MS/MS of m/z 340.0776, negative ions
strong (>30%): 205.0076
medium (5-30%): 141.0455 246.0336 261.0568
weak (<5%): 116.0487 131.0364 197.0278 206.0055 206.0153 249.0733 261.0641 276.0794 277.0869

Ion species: [M-H]-. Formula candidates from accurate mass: C14H16FN3O4S (+0.9 ppm), C16H20ClNO3S (-1.1 ppm), C19H13F2NO3 (-4.3 ppm), C9H14F3N7O2S (-9.7 ppm); 84 CHNOPSFCl formulas within 10 ppm. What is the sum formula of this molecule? C14H16FN3O4S. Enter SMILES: CC(C)c1nn(C)cc1NS(=O)(=O)c1cccc(C(=O)O)c1F. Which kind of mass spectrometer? Bruker timsTOF Pro 2. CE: 40 eV. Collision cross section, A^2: 172.4.
